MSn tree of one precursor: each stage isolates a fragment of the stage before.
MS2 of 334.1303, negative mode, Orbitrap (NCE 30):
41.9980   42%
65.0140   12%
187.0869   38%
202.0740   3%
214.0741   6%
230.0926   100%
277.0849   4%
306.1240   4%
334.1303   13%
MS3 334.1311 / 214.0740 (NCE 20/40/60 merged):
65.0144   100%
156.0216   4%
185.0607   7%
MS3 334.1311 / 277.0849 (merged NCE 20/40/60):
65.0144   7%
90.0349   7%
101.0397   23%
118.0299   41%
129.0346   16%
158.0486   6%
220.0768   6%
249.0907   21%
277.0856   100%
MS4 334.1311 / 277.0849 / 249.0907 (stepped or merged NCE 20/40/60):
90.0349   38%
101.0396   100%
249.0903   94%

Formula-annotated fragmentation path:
C18H16N5O2-, minus C8H8O gives C10H8N5O-
1. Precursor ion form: [M-H]-
2. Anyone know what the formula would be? C18H17N5O2
3. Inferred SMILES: CCOc1cccc(-c2cc(C(=O)NN=Cc3cccnc3)[nH]n2)c1
